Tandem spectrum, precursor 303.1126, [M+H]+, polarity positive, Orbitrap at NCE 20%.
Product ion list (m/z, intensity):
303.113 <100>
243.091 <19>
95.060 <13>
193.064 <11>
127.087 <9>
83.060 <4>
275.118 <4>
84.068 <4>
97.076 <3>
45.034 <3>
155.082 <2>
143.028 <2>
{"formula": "C11H18N4O4S", "smiles": "COCC(=O)N1CCN(S(=O)(=O)c2cn(C)cn2)CC1"}
